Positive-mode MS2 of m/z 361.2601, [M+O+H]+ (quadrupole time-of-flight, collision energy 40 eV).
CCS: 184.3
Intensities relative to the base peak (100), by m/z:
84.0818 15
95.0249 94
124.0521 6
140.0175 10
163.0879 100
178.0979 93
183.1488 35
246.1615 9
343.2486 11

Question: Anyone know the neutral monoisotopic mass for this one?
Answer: 344.2576
Question: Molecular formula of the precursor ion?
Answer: C20H33N4O2+
Question: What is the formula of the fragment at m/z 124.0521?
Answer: C5H6N3O+
Question: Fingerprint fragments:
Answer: 84.0818 = tetrahydropyridinium (piperidine type)
Question: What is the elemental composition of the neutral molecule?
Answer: C20H32N4O
Question: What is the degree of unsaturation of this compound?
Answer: 7
Question: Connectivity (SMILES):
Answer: O=C(c1ccnn1C1CCCC1)N1CCCC(N2CCCCCC2)C1
